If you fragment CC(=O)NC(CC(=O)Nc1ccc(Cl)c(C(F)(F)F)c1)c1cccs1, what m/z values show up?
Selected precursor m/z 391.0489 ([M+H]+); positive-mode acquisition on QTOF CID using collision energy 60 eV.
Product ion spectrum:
111.0266 100 C6H7S+
193.9984 56 C7H4ClF3N+
112.0228 46
205.9987 34 C8H4ClF3N+
178.9878 31
109.0110 28 C6H5S+
137.0061 28 C7H5OS+
77.0387 21 C6H5+
166.9874 14
67.0545 11
85.0107 9 C4H5S+
206.9972 9
173.9920 8 C7H3ClF2N+
132.0185 7
290.0012 6
